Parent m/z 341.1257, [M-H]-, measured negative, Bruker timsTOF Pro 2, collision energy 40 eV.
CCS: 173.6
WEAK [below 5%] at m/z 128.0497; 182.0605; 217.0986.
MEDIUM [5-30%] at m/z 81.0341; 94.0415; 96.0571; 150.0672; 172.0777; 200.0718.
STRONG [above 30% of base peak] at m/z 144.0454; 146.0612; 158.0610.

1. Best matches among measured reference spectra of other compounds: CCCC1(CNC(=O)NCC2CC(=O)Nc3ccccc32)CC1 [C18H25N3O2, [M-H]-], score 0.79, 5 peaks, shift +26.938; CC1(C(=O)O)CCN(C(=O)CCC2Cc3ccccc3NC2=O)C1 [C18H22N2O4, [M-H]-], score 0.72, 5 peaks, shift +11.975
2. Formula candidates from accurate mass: C17H18N4O4 (+0.5 ppm), C10H15FN10O3 (+5.0 ppm), C17H23FO4S (+8.4 ppm), C17H19ClN6 (-8.8 ppm), C14H22N4O4S (-9.4 ppm); 66 CHNOPSFCl formulas within 10 ppm
3. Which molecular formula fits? C17H18N4O4
4. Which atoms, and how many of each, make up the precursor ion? C17H17N4O4-
5. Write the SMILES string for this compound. O=C(O)Cn1ccc(NC(=O)CCC2Cc3ccccc3NC2=O)n1
